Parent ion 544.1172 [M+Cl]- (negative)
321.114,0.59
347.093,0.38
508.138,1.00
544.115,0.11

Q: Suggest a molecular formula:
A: C26H19F4N5O2
Q: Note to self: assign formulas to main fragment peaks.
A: 508.138 C26H18F4N5O2-
Q: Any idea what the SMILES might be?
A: Cc1cnc(-c2ccc(-c3ccc(NC(=O)Nc4cccc(C(F)(F)F)c4)cc3F)c3c2C(=O)NC3)[nH]1
Q: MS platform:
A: Orbitrap ID-X
Q: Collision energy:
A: NCE 15%
